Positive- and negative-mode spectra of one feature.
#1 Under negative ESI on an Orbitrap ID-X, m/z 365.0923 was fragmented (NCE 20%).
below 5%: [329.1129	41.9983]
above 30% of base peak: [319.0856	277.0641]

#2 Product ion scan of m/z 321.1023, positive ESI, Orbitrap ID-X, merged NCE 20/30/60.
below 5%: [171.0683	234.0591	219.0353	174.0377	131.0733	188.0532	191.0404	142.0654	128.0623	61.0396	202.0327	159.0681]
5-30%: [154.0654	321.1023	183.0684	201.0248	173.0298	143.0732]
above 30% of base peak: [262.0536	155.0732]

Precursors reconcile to 320.0941 from 365.0923 as [M+HCOO]-, 320.0950 from 321.1023 as [M+H]+.
1. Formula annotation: C14H16N4O3S
2. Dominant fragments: from the [M+HCOO]- precursor, 319.0856 C14H15N4O3S-
3. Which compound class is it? Organoheterocyclic compounds > Pyrroles > Substituted pyrroles
4. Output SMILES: Cc1cc(-n2cccc2)c(S(C)(=O)=O)cc1C(=O)N=C(N)N
5. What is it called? Eniporide
